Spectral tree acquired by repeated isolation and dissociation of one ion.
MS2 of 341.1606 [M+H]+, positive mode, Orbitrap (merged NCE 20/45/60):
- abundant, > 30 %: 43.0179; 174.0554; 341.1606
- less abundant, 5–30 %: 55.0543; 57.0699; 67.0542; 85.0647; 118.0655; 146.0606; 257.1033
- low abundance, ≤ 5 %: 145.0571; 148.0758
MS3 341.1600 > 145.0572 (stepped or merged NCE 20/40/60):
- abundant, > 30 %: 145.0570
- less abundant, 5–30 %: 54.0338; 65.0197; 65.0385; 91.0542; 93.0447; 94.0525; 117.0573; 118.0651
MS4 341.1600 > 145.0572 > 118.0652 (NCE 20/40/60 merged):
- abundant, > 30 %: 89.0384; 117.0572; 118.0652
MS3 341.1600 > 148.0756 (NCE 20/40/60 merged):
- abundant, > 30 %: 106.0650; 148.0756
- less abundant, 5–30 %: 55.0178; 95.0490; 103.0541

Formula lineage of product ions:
C18H21N4O3+ -(C9H11N3O2)-> C9H10NO+
- Elemental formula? C18H20N4O3
- Which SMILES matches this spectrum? O=C1CCc2cc(C(=O)Nc3cnn(CC4CCCO4)c3)ccc2N1
